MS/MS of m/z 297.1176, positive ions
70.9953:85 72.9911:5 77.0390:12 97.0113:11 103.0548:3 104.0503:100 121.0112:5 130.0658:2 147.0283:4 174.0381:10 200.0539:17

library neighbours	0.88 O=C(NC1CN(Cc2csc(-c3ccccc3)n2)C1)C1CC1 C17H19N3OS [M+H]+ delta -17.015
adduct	[M+H]+
neutral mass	296.1096
candidate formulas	C17H22Cl2 (+1.6 ppm), C16H16N4S (+2.6 ppm), C12H22ClFN2OS (-7.5 ppm), C10H21ClN4O2S (+10.0 ppm); 33 CHNOPSFCl formulas within 10 ppm
formula	C16H16N4S
fragments	200.0539 C12H10NS+, 174.0381 C10H8NS+, 77.0390 C6H5+
diagnostic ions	77.0390 = phenyl
smiles	c1ccc(-c2nc(CN3CC(n4cccn4)C3)cs2)cc1
instrument	Bruker timsTOF Pro 2
collision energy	60 eV
ccs	169.9
